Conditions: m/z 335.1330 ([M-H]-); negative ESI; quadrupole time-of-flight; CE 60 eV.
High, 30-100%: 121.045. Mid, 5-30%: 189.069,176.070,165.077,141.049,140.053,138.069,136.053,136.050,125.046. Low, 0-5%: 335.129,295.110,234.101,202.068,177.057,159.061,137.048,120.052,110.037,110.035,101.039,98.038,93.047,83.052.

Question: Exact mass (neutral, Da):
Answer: 336.1398
Question: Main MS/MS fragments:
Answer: 202.068 C12H9FNO-; 165.077 C7H9N4O-; 136.050 C6H6N3O-; 125.046 C4H5N4O-; 121.045 C8H6F-; 110.035 C4H4N3O-; 101.039 C8H5-; 83.052 C5H7O-
Question: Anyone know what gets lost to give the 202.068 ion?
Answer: C4H8FN3O
Question: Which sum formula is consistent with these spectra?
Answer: C16H18F2N4O2
Question: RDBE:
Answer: 9
Question: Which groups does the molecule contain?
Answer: amide, benzene ring, piperidine
Question: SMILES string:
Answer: CC(F)(F)c1ccc(C(=O)N2CCCC(c3nc(=O)[nH][nH]3)C2)cc1
